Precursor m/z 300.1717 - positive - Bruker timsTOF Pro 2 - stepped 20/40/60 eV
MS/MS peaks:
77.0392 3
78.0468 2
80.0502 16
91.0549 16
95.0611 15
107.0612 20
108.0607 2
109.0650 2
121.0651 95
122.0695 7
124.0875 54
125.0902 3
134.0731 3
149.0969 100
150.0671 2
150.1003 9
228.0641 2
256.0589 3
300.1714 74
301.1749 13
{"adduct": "[M+H]+", "formula": "C17H21N3O2", "smiles": "c1(C(CC)C(=O)N2CCc3[nH]ncc3C2)ccc(OC)cc1", "name": "2-(4-methoxyphenyl)-1-{1H,4H,5H,6H,7H-pyrazolo[4,3-c]pyridin-5-yl}butan-1-one"}
